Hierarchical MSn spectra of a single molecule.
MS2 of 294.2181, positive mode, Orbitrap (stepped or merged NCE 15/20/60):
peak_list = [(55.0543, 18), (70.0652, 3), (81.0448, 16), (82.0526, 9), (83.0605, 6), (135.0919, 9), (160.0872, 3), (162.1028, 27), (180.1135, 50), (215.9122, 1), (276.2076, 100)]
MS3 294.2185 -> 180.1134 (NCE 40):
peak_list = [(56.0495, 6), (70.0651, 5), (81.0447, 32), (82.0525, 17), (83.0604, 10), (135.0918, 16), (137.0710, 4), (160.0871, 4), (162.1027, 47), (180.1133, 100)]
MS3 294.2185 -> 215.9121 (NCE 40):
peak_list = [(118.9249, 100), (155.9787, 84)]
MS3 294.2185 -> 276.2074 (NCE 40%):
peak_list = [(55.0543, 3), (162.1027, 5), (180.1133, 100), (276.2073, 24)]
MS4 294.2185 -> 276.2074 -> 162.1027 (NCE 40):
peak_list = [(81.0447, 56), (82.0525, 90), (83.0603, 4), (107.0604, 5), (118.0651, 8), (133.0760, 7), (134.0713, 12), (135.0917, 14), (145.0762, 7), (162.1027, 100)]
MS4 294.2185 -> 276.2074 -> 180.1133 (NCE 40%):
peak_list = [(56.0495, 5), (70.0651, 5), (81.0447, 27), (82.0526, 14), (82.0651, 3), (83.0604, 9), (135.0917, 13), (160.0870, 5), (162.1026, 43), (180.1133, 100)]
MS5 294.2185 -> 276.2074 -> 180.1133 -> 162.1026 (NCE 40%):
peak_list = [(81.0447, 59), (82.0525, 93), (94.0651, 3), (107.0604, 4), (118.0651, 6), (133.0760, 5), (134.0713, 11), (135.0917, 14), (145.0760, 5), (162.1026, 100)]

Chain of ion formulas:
C16H28N3O2+ -(C7H14O)-> C9H14N3O+
C16H28N3O2+ -(H2O)-> C16H26N3O+ -(C7H14O)-> C9H12N3+
C16H28N3O2+ -(H2O)-> C16H26N3O+ -(C7H12)-> C9H14N3O+ -(H2O)-> C9H12N3+
1. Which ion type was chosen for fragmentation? [M+H]+
2. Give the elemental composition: C16H27N3O2
3. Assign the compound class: Carboxylic acids and derivatives / Amino acids, peptides, and analogues
4. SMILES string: CC1CCC(n2cnc(CC(CCCN)C(=O)O)c2)CC1
